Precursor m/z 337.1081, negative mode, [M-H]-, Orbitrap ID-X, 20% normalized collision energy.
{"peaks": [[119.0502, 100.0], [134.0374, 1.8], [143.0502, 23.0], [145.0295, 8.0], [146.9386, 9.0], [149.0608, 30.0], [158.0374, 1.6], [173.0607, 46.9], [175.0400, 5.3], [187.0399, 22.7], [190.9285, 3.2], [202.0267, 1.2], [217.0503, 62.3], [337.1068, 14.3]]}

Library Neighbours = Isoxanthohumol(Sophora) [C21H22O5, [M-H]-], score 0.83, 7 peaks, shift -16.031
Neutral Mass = 338.1154
Formula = C20H18O5
Rdbe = 12
Np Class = Shikimates and Phenylpropanoids / Diarylheptanoids / Linear diarylheptanoids
Groups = ketone, phenol, methoxy, benzene ring
Smiles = COc1cc(C=CC(=O)CC(=O)C=Cc2ccc(O)cc2)ccc1O
Name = Demethoxycurcumin
Reported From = Curcuma longa, Etlingera elatior, Curcuma xanthorrhiza, Curcuma mangga, among others
